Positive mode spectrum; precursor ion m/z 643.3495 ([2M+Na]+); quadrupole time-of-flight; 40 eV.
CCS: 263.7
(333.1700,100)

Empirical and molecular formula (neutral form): C18H22N4O.
